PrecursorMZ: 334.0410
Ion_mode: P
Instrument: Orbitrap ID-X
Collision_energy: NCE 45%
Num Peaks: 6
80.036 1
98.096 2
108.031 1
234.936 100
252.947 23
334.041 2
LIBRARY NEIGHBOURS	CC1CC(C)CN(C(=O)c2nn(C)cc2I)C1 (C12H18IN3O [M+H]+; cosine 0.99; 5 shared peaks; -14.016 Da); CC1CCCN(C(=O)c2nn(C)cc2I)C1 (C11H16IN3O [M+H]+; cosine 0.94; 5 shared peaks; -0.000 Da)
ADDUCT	[M+H]+
FORMULA	C11H16IN3O
FRAGMENTS	234.936 C5H4IN2O+
GROUPS	amide; pyrazole
SMILES	Cn1cc(I)c(C(=O)N2CCCCCC2)n1
